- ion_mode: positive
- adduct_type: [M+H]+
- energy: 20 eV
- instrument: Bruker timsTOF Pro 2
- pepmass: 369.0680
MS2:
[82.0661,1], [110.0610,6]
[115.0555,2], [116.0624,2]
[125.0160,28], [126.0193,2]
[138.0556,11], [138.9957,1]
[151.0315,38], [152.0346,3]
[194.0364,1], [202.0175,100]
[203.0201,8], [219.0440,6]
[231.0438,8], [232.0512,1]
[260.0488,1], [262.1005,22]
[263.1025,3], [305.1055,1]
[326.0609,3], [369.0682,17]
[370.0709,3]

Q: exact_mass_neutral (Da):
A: 368.0598
Q: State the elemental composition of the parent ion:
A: C16H18ClN2O4S+
Q: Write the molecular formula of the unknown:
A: C16H17ClN2O4S
Q: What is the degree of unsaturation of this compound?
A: 9
Q: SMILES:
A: CN(C)S(=O)(=O)c1ccc(C(=O)NC2CC2c2ccc(Cl)cc2)o1
